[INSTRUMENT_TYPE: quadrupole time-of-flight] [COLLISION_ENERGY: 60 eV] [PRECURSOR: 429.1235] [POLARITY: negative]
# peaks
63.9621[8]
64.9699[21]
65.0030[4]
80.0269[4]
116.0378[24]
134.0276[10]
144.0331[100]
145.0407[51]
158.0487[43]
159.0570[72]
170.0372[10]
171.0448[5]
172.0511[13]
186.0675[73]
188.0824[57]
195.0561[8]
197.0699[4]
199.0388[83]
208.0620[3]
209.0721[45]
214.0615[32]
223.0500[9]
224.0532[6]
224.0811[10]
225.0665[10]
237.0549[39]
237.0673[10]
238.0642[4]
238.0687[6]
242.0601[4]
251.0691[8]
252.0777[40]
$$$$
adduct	[M-H]-
candidate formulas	C20H22N4O5S (-0.7 ppm), C13H25ClF2N8S2 (+1.8 ppm), C17H32Cl2N2O2S2 (+5.9 ppm), C13H28Cl2F3N4O2P (+6.7 ppm); 239 CHNOPSFCl formulas within 10 ppm
formula	C20H22N4O5S
precursor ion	C20H21N4O5S-
fragments	252.0777 C14H10N3O2-; 188.0824 C10H10N3O-; 186.0675 C10H8N3O-; 159.0570 C9H7N2O-; 145.0407 C8H5N2O-
rdbe	12
groups	amide, sulfonamide, benzene ring, pyrrolidine, furan, pyrimidine
smiles	Cc1oc(C(=O)N(C)Cc2nc3ccccc3c(=O)[nH]2)cc1S(=O)(=O)N1CCCC1
